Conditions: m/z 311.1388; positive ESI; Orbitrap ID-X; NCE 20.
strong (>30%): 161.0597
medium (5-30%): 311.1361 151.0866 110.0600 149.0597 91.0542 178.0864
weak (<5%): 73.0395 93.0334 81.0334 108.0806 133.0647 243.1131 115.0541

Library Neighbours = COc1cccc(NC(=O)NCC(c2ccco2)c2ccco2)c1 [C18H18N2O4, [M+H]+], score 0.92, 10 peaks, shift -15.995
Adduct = [M+H]+
Formula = C18H18N2O3
Fragments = 161.0597 C10H9O2+, 151.0866 C8H11N2O+, 110.0600 C6H8NO+
Smiles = O=C(NCc1ccccc1)NCC(c1ccco1)c1ccco1
Name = 1-benzyl-3-[2,2-bis(furan-2-yl)ethyl]urea
